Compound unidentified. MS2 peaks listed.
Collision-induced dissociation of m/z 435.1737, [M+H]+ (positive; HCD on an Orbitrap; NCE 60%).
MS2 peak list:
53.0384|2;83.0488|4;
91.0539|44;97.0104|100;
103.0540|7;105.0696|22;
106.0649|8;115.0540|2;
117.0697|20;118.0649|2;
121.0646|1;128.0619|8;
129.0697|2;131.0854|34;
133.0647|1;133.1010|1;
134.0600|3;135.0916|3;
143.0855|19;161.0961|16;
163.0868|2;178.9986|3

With [M+H]+ as the ion type, we get M = 435.1737 - 1.0073 = 434.1664.
Elemental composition C25H26N2O3S (0.0 ppm, RDBE 14), picked from 98 formulas within 5 ppm.
Reading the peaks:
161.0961 C11H13O+, loss of C14H14N2O2S
143.0855 C11H11+, loss of C14H16N2O3S
131.0854 C10H11+, loss of C15H16N2O3S
117.0697 C9H9+, loss of C16H18N2O3S
105.0696 C8H9+, loss of C17H18N2O3S
97.0104 C5H5S+, loss of C20H22N2O3
91.0539 C7H7+, loss of C18H20N2O3S; benzyl/tropylium
Annotation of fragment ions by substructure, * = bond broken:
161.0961 *C1(c2ccccc2)CCOCC1
97.0104 *Cc1cccs1
91.0539 *Cc1ccc(*)cc1
Correct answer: O=C(Cc1ccc(NC(=O)C2(c3ccccc3)CCOCC2)cc1)NCc1cccs1 with formula C25H26N2O3S
